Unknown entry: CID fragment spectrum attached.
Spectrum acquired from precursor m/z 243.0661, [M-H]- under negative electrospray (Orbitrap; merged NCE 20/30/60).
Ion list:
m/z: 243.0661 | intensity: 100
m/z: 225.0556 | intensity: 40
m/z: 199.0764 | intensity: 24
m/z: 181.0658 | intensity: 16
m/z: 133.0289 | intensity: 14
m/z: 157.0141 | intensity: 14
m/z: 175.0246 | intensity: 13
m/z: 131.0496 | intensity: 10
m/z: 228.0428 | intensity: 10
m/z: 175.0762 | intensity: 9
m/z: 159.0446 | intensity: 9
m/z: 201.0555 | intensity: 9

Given [M-H]-, one obtains M = 243.0661 + 1.0073 = 244.0734 Da.
Only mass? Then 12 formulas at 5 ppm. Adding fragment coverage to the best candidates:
C14H12O4 -0.7 ppm, 84%
C6H16N2O6S +1.9 ppm, 64%
C6H14ClFN4O3 -1.9 ppm, 79%
C7H18ClN2O3P -4.0 ppm, 70%
C9H15F3O2S -4.5 ppm, 57%
Going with C14H12O4 here - most fragments fit it, -0.7 ppm off, RDBE 9.
Product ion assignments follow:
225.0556 C14H9O3-, loss of water (H2O)
199.0764 C13H11O2-, loss of CO2
181.0658 C13H9O-, loss of CH2O3
133.0289 C8H5O2-, loss of C6H6O2
The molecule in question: Gnetol (C14H12O4), SMILES c1(C=Cc2c(O)cccc2O)cc(O)cc(O)c1.
NP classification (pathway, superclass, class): Shikimates and Phenylpropanoids > Stilbenoids > Monomeric stilbenes
